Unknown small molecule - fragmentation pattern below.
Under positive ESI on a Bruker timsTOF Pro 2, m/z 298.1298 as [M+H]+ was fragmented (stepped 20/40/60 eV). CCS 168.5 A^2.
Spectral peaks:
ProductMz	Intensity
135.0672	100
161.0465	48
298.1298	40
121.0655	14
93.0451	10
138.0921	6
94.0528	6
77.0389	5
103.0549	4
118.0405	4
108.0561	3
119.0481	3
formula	C15H15N5O2
smiles	C(=O)(NCCc1cccc(O)c1)Nc1nc2ccccn2n1
